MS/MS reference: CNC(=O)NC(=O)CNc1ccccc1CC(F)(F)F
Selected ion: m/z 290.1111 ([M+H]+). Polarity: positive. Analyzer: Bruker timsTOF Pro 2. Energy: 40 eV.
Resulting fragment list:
weak [up to 5%]:
117.058, 189.068
medium [5 to 30%]:
115.051, 168.063
strong [over 30%]:
148.056, 188.069
CCS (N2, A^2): 161.8
